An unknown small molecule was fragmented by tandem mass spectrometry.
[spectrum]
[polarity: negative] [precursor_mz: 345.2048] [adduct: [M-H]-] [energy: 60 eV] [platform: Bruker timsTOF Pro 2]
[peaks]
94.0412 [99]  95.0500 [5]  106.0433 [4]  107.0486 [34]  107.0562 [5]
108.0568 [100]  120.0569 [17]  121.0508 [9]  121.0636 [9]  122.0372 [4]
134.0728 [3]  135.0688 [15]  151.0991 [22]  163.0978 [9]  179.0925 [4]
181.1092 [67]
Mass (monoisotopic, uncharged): 346.2117. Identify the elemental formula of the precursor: C17H25N6O2-. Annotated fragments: 181.1092 C8H13N4O-, 163.0978 C8H11N4-, 151.0991 C7H11N4-, 135.0688 C6H7N4-, 120.0569 C6H6N3-, 108.0568 C5H6N3-, 95.0500 C6H7O-, 94.0412 C4H4N3-. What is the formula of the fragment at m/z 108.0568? C5H6N3-. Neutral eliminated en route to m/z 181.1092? C9H12N2O. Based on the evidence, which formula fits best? C17H26N6O2. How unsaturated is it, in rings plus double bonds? 8. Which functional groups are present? amide; pyrazole. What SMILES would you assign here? CCn1nc(C)c(CC(=O)N(C)CC2OCCC2c2ncn[nH]2)c1C.
